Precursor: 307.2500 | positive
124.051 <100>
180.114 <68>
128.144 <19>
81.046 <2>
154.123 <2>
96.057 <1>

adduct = [M+H]+
formula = C17H30N4O
fragments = 180.114 C9H14N3O+, 128.144 C8H18N+, 124.051 C5H6N3O+
groups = urea; pyrazole
smiles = Cc1c(NC(=O)N2CCCC(C)(C)CC2)cnn1CC(C)C
instrument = Bruker timsTOF Pro 2
collision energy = 40 eV
ccs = 185.0
